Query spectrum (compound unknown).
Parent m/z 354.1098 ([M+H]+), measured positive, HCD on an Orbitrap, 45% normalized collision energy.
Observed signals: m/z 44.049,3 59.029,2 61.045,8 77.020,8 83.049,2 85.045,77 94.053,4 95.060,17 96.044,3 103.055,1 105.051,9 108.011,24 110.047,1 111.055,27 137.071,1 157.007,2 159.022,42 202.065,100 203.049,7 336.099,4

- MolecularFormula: C13H18F3N3O3S
- Identify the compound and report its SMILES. CCC(CC(F)(F)F)C(=O)Nc1ccc(S(=O)(=O)N(C)C)cn1
